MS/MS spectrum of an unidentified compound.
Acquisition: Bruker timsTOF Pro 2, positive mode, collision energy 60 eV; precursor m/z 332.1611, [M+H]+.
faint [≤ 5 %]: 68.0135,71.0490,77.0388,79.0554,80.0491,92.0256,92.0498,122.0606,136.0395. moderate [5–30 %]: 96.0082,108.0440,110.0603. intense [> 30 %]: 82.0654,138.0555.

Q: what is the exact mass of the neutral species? 331.1532
What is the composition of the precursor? C17H22N3O4+
Q: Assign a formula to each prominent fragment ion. 138.0555 C7H8NO2+, 110.0603 C6H8NO+, 82.0654 C5H8N+
What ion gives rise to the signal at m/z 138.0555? C7H8NO2+
To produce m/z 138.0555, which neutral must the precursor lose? C10H14N2O2
Candidate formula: C17H21N3O4
Q: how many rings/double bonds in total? 9
Key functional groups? amide, benzene ring
2D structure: CCNC(=O)COc1cccc(NC(=O)c2ncoc2C(C)C)c1
